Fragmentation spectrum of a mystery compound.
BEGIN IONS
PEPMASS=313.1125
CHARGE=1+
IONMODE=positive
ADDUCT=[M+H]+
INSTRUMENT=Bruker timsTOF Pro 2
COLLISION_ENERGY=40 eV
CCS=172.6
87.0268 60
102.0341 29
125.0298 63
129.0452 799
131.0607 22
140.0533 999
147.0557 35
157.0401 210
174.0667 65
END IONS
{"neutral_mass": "312.1045", "precursor_ion": "C16H17N4OS+", "fragments": "174.0667 C9H8N3O+; 157.0401 C9H5N2O+; 140.0533 C7H10NS+; 129.0452 C8H5N2+; 125.0298 C6H7NS+", "formula": "C16H16N4OS", "rdbe": "11", "groups": "amide, pyridine, thiazole", "smiles": "CCc1cnc(CCNC(=O)c2nccc3cccnc23)s1"}
